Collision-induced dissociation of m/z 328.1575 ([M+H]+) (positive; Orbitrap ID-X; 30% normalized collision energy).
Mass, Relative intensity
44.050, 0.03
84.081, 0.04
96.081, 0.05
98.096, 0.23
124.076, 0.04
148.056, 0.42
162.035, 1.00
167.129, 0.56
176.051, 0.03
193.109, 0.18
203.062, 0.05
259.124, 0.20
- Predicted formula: C17H18FN5O
- Which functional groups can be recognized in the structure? amide, benzene ring, indole, piperidine, aryl fluoride
- In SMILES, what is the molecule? O=C(c1cc2cc(F)ccc2[nH]1)N1CCCC(Cn2ccnn2)C1
